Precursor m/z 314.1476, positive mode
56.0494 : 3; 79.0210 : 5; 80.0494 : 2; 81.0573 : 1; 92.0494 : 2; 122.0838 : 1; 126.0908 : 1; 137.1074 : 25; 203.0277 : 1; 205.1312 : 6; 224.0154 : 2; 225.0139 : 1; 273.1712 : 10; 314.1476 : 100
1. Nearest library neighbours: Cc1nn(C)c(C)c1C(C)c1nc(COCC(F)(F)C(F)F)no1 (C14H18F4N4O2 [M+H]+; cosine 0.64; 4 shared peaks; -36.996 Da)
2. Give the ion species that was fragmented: [M+Na]+
3. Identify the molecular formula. C15H21N3O3
4. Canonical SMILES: CC(=O)N(CC1CCCN1C(=O)Cc1ccon1)C1CC1
5. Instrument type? Orbitrap ID-X, MSn scans merged into one pseudo-MS2
6. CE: stepped or merged NCE 20/40/45/60
